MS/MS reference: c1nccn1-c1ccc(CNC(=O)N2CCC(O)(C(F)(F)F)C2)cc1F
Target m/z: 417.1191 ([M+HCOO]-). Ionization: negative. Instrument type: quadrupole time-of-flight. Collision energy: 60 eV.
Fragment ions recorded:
68.9966 2 CF3-
82.0299 13 C4H4NO-
84.0457 8 C4H6NO-
91.0293 3
110.0248 15 C5H4NO2-
110.0351 2
141.0453 19 C9H5N2-
161.0515 100 C9H6FN2-
216.0586 14
